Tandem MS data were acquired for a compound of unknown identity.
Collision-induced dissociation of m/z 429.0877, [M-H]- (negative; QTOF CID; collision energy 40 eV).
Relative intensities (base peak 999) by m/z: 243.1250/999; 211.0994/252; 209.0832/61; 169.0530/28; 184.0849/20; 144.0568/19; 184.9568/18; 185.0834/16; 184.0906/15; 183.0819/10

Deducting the [M-H]- adduct from the precursor gives 429.0877 + 1.0073 = 430.0950 Da.
Of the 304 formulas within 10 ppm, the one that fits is C21H20Cl2N4O2 (-3.2 ppm, RDBE 13).
Product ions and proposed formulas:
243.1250 C13H15N4O-, loss of C8H4Cl2O
211.0994 C12H11N4-, loss of C9H8Cl2O2
209.0832 C12H9N4-, loss of C9H10Cl2O2
Here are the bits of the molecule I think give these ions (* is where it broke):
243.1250 *N1CC(OC)CC1c1nc(-c2cccnc2)c[nH]1
211.0994 *C1CC(c2nc(-c3cccnc3)c[nH]2)N(*)C1
209.0832 *C1CC(c2nc(-c3cccnc3)c[nH]2)N(*)C1
Output: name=2-(2,4-dichlorophenyl)-1-{4-methoxy-2-[4-(pyridin-3-yl)-1H-imidazol-2-yl]pyrrolidin-1-yl}ethan-1-one; formula=C21H20Cl2N4O2; smiles=COC1CC(c2nc(-c3cccnc3)c[nH]2)N(C(=O)Cc2ccc(Cl)cc2Cl)C1
